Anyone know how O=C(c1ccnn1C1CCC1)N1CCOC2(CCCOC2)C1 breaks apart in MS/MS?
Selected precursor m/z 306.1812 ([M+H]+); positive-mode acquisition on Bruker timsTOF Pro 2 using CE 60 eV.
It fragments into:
69.0701 ... 41 <C5H9+>
74.0606 ... 24 <C3H8NO+>
77.0388 ... 64 <C6H5+>
79.0548 ... 107 <C6H7+>
94.0405 ... 153 <C4H4N3+>
95.0246 ... 999 <C4H3N2O+>
96.0810 ... 22 <C6H10N+>
97.0652 ... 270 <C6H9O+>
109.0403 ... 38 <C5H5N2O+>
114.0923 ... 27 <C6H12NO+>
138.0665 ... 90 <C6H8N3O+>
139.0506 ... 69
CCS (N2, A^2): 170.0
